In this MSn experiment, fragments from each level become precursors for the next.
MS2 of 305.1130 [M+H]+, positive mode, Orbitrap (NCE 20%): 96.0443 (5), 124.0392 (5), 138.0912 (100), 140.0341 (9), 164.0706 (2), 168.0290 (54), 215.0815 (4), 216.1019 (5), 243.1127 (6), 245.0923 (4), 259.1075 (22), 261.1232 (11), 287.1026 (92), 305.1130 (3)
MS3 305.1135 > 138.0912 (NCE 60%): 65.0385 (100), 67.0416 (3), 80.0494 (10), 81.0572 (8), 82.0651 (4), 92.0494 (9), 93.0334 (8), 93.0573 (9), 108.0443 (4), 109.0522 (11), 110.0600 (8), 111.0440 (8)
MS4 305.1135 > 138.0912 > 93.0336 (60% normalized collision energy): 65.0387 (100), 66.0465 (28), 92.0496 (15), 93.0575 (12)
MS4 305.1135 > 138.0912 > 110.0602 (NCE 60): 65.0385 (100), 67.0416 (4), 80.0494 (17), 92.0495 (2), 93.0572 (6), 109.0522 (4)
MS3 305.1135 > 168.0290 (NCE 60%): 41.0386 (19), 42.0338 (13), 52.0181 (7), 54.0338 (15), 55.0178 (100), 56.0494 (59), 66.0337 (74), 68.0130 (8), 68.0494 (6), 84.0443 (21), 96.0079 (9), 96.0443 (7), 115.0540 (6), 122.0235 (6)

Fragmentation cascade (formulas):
C15H17N2O5+ -(C7H5NO4)-> C8H12NO+ -(C2H7N)-> C6H5O+
C15H17N2O5+ -(C7H5NO4)-> C8H12NO+ -(C2H4)-> C6H8NO+
C15H17N2O5+ -(C8H11NO)-> C7H6NO4+
Molecular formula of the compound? C15H16N2O5. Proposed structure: c1cc(OCC)ccc1NC(=O)CCc1ocnc1C(=O)O.
